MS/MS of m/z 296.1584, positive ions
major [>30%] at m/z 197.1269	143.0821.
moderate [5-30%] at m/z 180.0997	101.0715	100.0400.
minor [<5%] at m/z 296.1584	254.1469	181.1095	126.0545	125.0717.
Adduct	[M+H]+
Neutral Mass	295.1508
Candidate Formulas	C14H24ClF2NO (-1.1 ppm), C12H20F3N3O2 (+1.2 ppm), C14H27ClFNS (-8.7 ppm); 18 CHNOPSFCl formulas within 10 ppm
Formula	C12H20F3N3O2
Fragments	197.1269 C8H16F3N2+, 143.0821 C6H11N2O2+, 101.0715 C4H9N2O+
Smiles	CC(=O)NCC(=O)N1CCN(CC(F)(F)F)CC1(C)C
Name	N-{2-[2,2-dimethyl-4-(2,2,2-trifluoroethyl)piperazin-1-yl]-2-oxoethyl}acetamide
Instrument	Bruker timsTOF Pro 2
Collision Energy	20 eV
Ccs	160.4
